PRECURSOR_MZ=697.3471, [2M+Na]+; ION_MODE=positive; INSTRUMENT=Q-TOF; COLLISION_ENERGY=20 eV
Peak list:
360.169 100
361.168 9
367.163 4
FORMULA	C20H23N3O2
PRECURSOR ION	C40H46N6NaO4+
